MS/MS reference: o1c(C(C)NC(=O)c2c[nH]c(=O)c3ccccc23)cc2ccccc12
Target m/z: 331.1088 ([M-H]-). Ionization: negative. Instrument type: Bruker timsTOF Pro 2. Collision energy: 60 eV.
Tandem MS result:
above 30% of base peak: [144.0460 [C9H6NO-]]
5-30%: [116.0515 [C8H6N-], 143.0381 [C9H5NO-], 169.0417 [C10H5N2O-], 185.0371 [C10H5N2O2-]]
below 5%: [119.0514 [C8H7O-]]
Collision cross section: 188.7
